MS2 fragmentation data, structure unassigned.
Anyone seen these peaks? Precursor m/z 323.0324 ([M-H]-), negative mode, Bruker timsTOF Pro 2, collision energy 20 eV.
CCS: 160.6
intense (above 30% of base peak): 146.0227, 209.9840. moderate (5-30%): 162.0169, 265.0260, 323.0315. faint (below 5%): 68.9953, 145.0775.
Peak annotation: 265.0260 C9H8F3N2O2S-; 209.9840 C6H3F3NO2S-; 146.0227 C6H3F3N-
Formula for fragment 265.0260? C9H8F3N2O2S-
So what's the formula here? C11H11F3N2O4S
RDBE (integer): 6
Functional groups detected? carboxylic acid, sulfonamide, pyridine, trifluoromethyl
Structure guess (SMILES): C=CCN(CC(=O)O)S(=O)(=O)c1cccnc1C(F)(F)F
